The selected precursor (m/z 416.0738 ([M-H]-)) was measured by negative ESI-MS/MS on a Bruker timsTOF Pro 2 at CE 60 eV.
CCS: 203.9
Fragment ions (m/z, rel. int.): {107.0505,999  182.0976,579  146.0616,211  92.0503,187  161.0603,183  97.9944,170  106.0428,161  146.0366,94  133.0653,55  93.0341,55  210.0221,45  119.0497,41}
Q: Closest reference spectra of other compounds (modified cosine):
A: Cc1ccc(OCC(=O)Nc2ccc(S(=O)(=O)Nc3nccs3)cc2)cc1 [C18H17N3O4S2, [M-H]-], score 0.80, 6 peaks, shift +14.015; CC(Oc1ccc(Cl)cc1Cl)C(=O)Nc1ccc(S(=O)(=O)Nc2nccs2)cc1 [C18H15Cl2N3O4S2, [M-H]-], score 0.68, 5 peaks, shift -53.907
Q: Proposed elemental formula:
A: C19H19N3O4S2
Q: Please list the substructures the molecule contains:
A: amide, sulfonamide, benzene ring, thiazole
Q: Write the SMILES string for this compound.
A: Cc1cccc(OC(C)C(=O)Nc2ccc(S(=O)(=O)Nc3nccs3)cc2)c1
Q: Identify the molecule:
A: 2-(3-methylphenoxy)-N-{4-[(1,3-thiazol-2-yl)sulfamoyl]phenyl}propanamide
